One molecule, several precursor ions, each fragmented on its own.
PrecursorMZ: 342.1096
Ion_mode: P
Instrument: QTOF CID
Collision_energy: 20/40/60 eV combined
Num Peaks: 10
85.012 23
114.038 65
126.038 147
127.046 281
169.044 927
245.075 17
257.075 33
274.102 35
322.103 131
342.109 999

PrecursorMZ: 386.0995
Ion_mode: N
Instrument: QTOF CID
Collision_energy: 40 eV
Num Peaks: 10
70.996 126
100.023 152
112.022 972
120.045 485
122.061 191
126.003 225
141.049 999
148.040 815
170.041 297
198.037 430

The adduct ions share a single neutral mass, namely 341.1023 from 342.1096 as [M+H]+, 341.1013 from 386.0995 as [M+HCOO]-.
{"formula": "C15H17F2N3O2S", "fragments": "from the [M+H]+ precursor, 322.103 C15H17FN3O2S+", "smiles": "n1c(C)sc(CNC(=O)NCc2cccc(OC(F)F)c2)c1C"}
